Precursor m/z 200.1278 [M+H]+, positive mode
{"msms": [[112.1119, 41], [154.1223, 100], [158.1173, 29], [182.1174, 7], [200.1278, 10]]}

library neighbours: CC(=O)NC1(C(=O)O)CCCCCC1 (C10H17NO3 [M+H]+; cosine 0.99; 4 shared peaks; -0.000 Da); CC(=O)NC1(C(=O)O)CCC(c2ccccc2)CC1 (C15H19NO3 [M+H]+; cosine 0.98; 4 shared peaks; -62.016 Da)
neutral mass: 199.1208
formula: C10H17NO3
neutral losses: C2H2O (ketene) to 158.1173, CH2O2 (formic acid (or H2O + CO)) to 154.1223
class: Carboxylic acids and derivatives
smiles: CC(=O)NC1(C(=O)O)CCC(C)CC1
instrument: Orbitrap ID-X
collision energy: NCE 15%
